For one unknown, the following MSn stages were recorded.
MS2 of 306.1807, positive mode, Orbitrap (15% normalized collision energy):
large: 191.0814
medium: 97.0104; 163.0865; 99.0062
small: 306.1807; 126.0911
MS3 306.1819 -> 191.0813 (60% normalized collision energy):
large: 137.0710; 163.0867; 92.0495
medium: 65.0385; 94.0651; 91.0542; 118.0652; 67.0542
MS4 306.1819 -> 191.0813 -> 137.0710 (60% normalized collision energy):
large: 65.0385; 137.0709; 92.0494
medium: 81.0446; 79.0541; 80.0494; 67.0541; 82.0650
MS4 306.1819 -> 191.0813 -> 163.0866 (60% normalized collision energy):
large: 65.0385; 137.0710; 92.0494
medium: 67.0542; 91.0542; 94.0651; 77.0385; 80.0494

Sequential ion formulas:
C16H24N3O3+ -(C6H13NO)-> C10H11N2O2+ -(C3H2O)-> C7H9N2O+
C16H24N3O3+ -(C6H13NO)-> C10H11N2O2+ -(CO)-> C9H11N2O+
Question: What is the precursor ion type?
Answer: [M+H]+
Question: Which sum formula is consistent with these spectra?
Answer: C16H23N3O3
Question: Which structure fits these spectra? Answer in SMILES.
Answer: CC(C(=O)NCC1CCOCC1)n1nc2c(cc1=O)CCC2
